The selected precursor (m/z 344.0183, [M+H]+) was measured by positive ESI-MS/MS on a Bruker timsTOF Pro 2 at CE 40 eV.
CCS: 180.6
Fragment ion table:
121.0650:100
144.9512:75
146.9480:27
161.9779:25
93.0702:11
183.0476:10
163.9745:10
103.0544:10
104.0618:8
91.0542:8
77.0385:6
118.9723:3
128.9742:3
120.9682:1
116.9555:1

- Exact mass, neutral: 343.0104
- Substructure-indicative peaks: 91.0542 = benzyl/tropylium, 77.0385 = phenyl
- Give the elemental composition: C14H14ClNO3S2
- Structure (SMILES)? c1(S(C)(=O)=O)ccc(C(C)NC(=O)c2sccc2Cl)cc1
